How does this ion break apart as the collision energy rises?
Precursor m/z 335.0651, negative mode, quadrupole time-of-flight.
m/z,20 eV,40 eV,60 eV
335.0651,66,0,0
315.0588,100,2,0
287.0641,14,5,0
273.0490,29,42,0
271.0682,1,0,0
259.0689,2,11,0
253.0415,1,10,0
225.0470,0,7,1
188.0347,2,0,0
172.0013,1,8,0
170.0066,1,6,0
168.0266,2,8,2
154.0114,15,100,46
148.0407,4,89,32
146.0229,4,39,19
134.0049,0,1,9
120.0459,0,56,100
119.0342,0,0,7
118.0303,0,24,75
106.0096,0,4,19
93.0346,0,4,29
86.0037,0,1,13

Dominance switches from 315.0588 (C16H9F2N2O3-) to 120.0459 (C7H6NO-) across the collision energy range.
Ionized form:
[M-H]-
Molecular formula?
C16H11F3N2O3
Molecular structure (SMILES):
O=C(CN1C(=O)COc2ccccc21)Nc1ccc(F)c(F)c1F
Give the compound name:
2-(3-oxo-3,4-dihydro-2H-1,4-benzoxazin-4-yl)-N-(2,3,4-trifluorophenyl)acetamide
